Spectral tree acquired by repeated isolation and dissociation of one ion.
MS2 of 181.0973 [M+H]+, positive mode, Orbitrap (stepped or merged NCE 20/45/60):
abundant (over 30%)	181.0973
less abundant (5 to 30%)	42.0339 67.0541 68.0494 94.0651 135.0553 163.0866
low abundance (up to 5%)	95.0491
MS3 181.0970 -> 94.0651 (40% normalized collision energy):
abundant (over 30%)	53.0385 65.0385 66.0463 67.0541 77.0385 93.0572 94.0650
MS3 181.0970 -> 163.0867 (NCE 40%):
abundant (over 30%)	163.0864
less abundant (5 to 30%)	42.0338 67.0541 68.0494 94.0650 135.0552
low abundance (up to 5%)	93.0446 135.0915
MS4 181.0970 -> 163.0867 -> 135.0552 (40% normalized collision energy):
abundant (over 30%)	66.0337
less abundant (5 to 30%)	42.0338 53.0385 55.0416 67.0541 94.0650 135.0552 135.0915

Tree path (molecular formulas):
C9H13N2O2+ -(H2O)-> C9H11N2O+ -(C2H4)-> C7H7N2O+
{"formula": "C9H12N2O2", "smiles": "Cn1nc(C(=O)O)c2c1CCCC2", "name": "1-METHYL-4,5,6,7-TETRAHYDRO-1H-INDAZOLE-3-CARBOXYLIC ACID"}
